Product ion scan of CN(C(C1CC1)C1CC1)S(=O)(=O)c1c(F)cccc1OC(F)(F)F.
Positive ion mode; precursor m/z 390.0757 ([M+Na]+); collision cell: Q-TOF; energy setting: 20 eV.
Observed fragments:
+++ [> 30 %] | 95.0859 295.9971 390.0765
++ [5–30 %] | 93.0687 139.0214
Ion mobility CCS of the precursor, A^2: 179.2
